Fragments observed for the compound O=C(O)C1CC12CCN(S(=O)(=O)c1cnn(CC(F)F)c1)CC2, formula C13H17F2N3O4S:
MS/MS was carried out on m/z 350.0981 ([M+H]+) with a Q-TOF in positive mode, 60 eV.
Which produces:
- S, over 30%: 195.0039 [C5H5F2N2O2S+], 92.0313
- M, 5 to 30%: 108.0820, 93.0579 [C6H7N+], 91.0550, 82.0658 [C5H8N+], 80.0496 [C5H6N+], 79.0549
Collision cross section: 172.6
